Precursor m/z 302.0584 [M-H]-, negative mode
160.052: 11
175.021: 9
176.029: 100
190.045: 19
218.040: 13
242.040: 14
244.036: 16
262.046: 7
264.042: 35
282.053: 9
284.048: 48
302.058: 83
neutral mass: 303.0653
formula: C12H12F3N3OS
smiles: OC(CSc1nnc(-c2ccccc2)[nH]1)CC(F)(F)F
instrument: Bruker timsTOF Pro 2
collision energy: 20 eV
ccs: 163.8
